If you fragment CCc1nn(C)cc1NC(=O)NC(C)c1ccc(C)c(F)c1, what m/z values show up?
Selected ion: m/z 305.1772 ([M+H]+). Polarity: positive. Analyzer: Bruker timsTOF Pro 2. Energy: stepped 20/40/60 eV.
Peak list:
30-100% | 152.0827,305.1781
5-30% | 115.0549,124.0513,137.0769
0-5% | 91.0548,109.0767,117.0707
